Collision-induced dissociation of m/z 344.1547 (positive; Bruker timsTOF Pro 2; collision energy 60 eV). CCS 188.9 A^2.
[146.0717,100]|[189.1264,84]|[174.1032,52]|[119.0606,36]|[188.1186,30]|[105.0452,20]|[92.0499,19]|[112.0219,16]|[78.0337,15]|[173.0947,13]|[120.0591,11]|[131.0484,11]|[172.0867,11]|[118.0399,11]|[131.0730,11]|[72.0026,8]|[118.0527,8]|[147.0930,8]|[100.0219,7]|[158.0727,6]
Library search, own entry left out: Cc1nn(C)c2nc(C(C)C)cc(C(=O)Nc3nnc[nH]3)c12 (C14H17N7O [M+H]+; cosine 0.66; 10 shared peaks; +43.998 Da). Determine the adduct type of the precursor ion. [M+H]+. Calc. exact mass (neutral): 343.1467. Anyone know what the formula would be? C17H21N5OS. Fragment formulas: 188.1186 C11H14N3+; 174.1032 C10H12N3+; 146.0717 C8H8N3+. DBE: 10. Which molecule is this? 1,3-dimethyl-N-[(4-methyl-1,3-thiazol-2-yl)methyl]-6-(propan-2-yl)-1H-pyrazolo[3,4-b]pyridine-4-carboxamide. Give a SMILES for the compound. Cc1csc(CNC(=O)c2cc(C(C)C)nc3c2c(C)nn3C)n1.
